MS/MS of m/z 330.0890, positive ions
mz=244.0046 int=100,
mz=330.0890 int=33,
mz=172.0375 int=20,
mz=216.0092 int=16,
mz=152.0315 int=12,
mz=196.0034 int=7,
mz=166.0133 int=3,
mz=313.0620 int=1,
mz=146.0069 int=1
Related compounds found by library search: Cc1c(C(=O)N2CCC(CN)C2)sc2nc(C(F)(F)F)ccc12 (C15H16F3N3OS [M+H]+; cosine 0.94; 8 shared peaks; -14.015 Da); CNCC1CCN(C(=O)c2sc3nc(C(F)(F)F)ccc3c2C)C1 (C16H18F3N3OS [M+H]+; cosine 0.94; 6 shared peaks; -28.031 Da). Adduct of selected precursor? [M+H]+. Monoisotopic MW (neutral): 329.0810. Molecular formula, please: C14H14F3N3OS. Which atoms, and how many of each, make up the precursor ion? C14H15F3N3OS+. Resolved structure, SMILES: Cc1c(C(=O)N2CCC(N)C2)sc2nc(C(F)(F)F)ccc12. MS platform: Bruker timsTOF Pro 2. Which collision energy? 20/40/60 eV combined. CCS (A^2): 174.7.
